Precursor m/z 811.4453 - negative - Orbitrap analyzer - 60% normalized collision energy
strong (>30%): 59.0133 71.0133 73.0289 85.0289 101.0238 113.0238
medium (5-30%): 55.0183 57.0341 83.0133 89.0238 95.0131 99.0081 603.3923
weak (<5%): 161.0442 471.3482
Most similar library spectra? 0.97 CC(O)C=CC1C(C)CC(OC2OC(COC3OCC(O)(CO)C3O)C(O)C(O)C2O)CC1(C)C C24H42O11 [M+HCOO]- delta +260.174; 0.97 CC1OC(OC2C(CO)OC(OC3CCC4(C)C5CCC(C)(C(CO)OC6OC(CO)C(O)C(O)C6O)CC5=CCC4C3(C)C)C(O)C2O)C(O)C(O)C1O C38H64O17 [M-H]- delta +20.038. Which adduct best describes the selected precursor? [M+HCOO]-. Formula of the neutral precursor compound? C41H66O13. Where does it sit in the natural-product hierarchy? Terpenoids > Triterpenoids > Ursane and Taraxastane triterpenoids. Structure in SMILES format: CC1CCC2(C(=O)O)CCC3(C)C(=CCC4C5(C)CCC(OC6OCC(O)C(O)C6OC6OC(CO)C(O)C(O)C6O)C(C)(C)C5CCC43C)C2C1(C)O. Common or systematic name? Ilexoside D. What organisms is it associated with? Ilex pubescens.
